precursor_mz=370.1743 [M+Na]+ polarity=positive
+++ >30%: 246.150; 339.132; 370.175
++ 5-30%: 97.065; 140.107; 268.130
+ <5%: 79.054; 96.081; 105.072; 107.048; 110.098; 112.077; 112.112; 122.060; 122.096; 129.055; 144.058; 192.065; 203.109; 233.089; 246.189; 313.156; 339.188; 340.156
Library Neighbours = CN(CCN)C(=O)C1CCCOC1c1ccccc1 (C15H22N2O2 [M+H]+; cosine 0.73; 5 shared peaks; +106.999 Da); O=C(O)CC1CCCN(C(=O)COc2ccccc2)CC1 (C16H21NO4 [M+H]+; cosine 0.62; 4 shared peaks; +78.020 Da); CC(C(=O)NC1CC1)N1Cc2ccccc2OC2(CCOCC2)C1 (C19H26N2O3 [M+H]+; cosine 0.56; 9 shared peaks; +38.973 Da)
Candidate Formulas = C18H25N3O4 (+1.7 ppm), C19H21N7 (-2.2 ppm), C18H28ClF2NO (+6.7 ppm); 35 CHNOPSFCl formulas within 10 ppm
Formula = C18H25N3O4
Fragments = 339.132 C17H20N2NaO4+, 313.156 C18H21N2O3+, 268.130 C12H18N3O4+, 246.150 C15H20NO2+, 140.107 C8H14NO+, 97.065 C6H9O+
Smiles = CNC(=O)NC(=O)C(C)N1Cc2ccccc2OC2(CCOCC2)C1
Instrument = Bruker timsTOF Pro 2
Collision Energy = stepped 20/40/60 eV
Ccs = 189.3
